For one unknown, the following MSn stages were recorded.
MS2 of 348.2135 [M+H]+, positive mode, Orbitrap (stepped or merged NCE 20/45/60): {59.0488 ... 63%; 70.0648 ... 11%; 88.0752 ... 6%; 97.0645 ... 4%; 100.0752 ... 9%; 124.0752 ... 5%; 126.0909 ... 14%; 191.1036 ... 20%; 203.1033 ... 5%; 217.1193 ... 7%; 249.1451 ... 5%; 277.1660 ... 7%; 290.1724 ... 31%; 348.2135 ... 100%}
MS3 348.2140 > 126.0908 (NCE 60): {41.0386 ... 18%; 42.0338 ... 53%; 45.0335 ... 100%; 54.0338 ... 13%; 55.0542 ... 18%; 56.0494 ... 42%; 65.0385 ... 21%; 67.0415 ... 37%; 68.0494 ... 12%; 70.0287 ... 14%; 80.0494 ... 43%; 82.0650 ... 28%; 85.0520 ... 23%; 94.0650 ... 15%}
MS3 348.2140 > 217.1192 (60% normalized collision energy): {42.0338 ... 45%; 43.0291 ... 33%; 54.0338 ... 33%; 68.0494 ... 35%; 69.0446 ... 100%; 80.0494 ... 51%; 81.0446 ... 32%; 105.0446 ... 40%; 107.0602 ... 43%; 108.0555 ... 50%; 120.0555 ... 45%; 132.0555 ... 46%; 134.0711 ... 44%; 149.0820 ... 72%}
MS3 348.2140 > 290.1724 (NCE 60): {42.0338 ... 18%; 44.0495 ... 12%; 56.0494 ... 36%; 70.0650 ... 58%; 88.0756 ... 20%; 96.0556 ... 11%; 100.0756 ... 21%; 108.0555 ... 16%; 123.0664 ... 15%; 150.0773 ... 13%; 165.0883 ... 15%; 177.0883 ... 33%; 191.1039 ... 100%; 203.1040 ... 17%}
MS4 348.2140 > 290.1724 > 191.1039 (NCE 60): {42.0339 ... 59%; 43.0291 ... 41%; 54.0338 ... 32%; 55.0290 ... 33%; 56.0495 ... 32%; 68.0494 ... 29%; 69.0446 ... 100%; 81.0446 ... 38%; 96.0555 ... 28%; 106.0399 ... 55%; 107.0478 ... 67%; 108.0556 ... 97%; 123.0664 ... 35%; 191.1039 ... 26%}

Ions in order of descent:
C16H26N7O2+ -(C9H14N6O)-> C7H12NO+
C16H26N7O2+ -(C6H13NO2)-> C10H13N6+
C16H26N7O2+ -(C3H6O)-> C13H20N7O+ -(C5H9NO)-> C8H11N6+
formula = C16H25N7O2
smiles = COCCn1c(-c2ccnn2C)nnc1N1CCN2CCOCC2C1
